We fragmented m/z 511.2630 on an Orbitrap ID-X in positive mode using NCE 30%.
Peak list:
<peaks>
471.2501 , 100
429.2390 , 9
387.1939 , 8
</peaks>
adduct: [M+H]+
neutral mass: 510.2555
precursor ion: C27H33F2N6O2+
fragments: 471.2501 C27H31N6O2+; 429.2390 C25H29N6O+
formula: C27H32F2N6O2
rdbe: 14
groups: amide, aniline nitrogen, benzene ring, pyrazole
smiles: CC(=O)N1CCc2c(c(N3CCCc4cc(-c5cnn(C)c5)c(C(F)F)cc43)nn2C2CCOCC2)C1
